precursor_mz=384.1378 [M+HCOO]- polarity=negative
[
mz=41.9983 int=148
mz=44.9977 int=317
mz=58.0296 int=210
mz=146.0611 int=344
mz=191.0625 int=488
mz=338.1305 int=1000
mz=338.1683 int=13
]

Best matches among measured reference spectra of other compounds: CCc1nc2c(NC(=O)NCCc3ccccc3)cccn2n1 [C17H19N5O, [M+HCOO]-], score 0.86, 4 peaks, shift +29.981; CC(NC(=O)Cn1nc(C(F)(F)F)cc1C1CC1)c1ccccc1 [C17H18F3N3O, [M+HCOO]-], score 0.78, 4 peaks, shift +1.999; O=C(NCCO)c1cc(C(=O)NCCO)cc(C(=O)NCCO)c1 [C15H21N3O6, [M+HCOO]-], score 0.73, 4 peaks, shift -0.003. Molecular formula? C19H18FN3O2. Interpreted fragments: 338.1305 C19H17FN3O2-, 191.0625 C10H8FN2O-, 146.0611 C9H8NO-. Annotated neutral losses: CH2O2 (formic acid from the adduct) to 338.1305. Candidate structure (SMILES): C(N)(=O)CC(NC(=O)c1cn(C)c2ccc(F)cc12)c1ccccc1. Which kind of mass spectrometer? Orbitrap ID-X, MSn scans merged into one pseudo-MS2. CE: NCE 15/20/40/60 merged.
